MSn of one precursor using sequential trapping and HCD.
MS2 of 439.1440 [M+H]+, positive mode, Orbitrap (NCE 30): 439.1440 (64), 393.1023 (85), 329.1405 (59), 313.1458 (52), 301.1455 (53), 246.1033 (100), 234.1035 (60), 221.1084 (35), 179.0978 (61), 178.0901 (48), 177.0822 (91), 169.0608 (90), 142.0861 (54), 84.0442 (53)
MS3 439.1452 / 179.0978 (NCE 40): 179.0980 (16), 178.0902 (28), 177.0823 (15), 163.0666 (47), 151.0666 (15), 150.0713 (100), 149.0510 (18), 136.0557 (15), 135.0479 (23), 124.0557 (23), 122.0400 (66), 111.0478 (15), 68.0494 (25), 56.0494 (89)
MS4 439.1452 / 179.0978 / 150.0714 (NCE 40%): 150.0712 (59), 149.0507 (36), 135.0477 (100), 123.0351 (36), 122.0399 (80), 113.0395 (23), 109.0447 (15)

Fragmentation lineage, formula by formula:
C19H24FN4O5S+, minus C9H12N2O5S gives C10H12FN2+, minus CH3N gives C9H9FN+
1. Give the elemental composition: C19H23FN4O5S
2. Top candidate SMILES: CCOC(=O)C1=CN(CC(=O)N2CCN(c3ccc(F)cc3)CC2)S(=O)(=O)N=C1C
